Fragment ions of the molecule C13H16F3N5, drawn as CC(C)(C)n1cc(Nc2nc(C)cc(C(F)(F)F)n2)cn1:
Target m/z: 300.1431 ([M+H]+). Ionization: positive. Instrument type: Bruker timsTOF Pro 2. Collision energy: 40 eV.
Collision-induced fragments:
143.042 2 C6H5F2N2+
161.033 3 C6H4F3N2+
170.053 5
188.044 2
190.059 100
197.064 4
217.070 28
227.055 6 C9H6F3N4+
244.081 22 C9H9F3N5+
Ion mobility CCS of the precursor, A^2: 168.9
